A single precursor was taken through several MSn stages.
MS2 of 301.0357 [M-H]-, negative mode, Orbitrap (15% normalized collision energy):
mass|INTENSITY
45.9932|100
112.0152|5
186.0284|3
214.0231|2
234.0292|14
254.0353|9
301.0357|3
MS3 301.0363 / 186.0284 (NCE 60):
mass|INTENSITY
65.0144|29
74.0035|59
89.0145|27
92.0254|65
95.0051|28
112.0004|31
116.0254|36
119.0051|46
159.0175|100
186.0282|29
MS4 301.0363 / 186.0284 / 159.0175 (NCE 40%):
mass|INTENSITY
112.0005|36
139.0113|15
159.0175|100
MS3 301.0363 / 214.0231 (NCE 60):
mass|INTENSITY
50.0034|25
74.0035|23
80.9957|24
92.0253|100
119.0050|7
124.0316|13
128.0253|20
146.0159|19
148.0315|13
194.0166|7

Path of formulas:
C8H6F5N4O3-, minus F2H3NO2 gives C8H3F3N3O-
Formula	C8H7F5N4O3
Class	Organic nitro compounds
Smiles	O=C(Cn1ccnc1[N+](=O)[O-])NCC(F)(F)C(F)(F)F
Name	EF-5
